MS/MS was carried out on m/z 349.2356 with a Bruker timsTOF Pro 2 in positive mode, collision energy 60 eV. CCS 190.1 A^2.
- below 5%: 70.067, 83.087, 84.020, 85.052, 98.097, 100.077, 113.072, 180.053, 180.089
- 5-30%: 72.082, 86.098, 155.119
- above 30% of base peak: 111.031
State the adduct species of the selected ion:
[M+H]+
Identify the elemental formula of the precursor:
C17H29N6O2+
What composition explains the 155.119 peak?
C8H15N2O+
What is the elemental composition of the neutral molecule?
C17H28N6O2
Report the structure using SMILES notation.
CCCN1CCCN(C(=O)Nc2ncn(C3CCCCC3)n2)CC1=O
Name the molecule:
N-(1-cyclohexyl-1H-1,2,4-triazol-3-yl)-3-oxo-4-propyl-1,4-diazepane-1-carboxamide
